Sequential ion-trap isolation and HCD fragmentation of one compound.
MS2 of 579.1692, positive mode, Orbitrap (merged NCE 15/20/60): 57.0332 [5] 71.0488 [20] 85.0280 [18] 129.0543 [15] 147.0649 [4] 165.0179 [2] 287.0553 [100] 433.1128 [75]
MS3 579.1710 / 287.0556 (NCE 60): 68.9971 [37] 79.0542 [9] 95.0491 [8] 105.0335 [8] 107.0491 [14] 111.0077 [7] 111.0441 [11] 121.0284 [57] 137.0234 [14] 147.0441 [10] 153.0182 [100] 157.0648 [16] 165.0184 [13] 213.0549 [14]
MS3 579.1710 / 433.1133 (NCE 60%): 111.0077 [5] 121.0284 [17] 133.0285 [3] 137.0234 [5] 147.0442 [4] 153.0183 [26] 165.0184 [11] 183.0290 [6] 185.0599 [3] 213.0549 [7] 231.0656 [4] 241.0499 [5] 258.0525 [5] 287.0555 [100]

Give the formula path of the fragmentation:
C27H31O14+, minus C12H20O8 gives C15H11O6+
C27H31O14+, minus C6H10O4 gives C21H21O10+
Q: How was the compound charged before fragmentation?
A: [M+H]+
Q: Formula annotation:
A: C27H30O14
Q: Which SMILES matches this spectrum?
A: CC1OC(Oc2cc(O)c3c(=O)c(OC4OC(C)C(O)C(O)C4O)c(-c4ccc(O)cc4)oc3c2)C(O)C(O)C1O
Q: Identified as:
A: Kaempferitrin
Q: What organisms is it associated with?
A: Arabidopsis thaliana, Chenopodiastrum murale, Justicia spicigera and 34 more
